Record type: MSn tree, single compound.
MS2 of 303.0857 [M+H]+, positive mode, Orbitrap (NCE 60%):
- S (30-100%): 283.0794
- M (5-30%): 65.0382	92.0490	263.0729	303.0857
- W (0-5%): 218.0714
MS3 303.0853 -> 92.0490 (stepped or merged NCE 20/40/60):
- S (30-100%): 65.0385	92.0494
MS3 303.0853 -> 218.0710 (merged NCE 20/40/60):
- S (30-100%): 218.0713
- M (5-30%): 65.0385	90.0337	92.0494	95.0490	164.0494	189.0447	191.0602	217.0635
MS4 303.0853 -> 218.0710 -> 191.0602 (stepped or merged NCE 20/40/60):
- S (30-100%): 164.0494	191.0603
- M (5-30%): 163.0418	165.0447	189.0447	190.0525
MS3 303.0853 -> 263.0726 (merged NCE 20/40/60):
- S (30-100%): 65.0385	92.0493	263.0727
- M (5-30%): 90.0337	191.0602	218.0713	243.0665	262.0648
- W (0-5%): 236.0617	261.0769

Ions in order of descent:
C15H10F3N4+ -(CH2F3N)-> C14H8N3+ -(CHN)-> C13H7N2+
C15H10F3N4+ -(F2H2)-> C15H8FN4+
Q: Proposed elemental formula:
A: C15H9F3N4
Q: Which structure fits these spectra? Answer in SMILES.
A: FC(F)(F)c1nc2ccc(-c3nc4ccccc4[nH]3)cc2[nH]1
